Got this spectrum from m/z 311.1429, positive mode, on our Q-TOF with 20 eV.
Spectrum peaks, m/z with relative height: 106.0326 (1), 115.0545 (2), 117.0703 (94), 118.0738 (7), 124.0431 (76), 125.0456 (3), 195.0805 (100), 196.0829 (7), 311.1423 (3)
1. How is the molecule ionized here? [M+H]+
2. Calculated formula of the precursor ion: C15H23N2O3S+
3. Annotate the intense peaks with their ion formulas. 124.0431 C3H10NO2S+; 117.0703 C9H9+
4. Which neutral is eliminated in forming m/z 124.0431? C12H13NO
5. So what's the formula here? C15H22N2O3S
6. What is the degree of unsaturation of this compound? 6
7. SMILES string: CN(CCS(=O)(=O)CCC(N)=O)C1CCc2ccccc21
